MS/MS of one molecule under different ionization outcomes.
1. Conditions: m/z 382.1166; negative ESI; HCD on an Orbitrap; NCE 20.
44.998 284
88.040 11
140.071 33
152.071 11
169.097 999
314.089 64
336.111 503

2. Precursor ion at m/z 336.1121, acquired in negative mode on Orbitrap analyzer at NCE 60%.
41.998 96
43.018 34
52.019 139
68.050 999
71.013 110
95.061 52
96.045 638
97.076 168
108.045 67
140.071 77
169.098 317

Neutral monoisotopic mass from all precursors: 337.1184 from 382.1166 as [M+HCOO]-; 337.1194 from 336.1121 as [M-H]-.
1. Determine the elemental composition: C16H20ClN3O3
2. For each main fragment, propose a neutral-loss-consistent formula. from the [M+HCOO]- precursor, 336.111 C16H19ClN3O3-, 169.097 C8H13N2O2-, 140.071 C7H10NO2-
3. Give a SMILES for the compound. CC1OC2(CCN(C(=O)NCc3ccccc3Cl)CC2)NC1=O
4. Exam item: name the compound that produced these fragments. N-[(2-chlorophenyl)methyl]-2-methyl-3-oxo-1-oxa-4,8-diazaspiro[4.5]decane-8-carboxamide
